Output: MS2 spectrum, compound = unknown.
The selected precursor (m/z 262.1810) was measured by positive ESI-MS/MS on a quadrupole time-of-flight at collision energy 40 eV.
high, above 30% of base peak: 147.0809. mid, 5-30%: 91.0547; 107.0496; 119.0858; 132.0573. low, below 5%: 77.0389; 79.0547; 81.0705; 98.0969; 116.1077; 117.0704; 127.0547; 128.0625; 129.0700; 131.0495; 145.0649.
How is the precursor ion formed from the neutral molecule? [M+H]+
Neutral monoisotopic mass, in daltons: 261.1729
What's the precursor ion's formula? C16H24NO2+
Which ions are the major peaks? 147.0809 C10H11O+, 132.0573 C9H8O+, 119.0858 C9H11+, 107.0496 C7H7O+, 91.0547 C7H7+
Composition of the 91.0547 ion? C7H7+
For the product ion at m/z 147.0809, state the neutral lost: C6H13NO
Diagnostic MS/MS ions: 107.0496 = hydroxybenzyl; 91.0547 = benzyl/tropylium
MolecularFormula: C16H23NO2
Ring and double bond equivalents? 6
Anyone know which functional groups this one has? phenol; alcohol; secondary amine; benzene ring
What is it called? 8-({[(1S,2R)-2-hydroxycyclopentyl]methyl}amino)-5,6,7,8-tetrahydronaphthalen-2-ol
Which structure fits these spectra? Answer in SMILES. C1Cc2ccc(O)cc2C(NCC2CCCC2O)C1
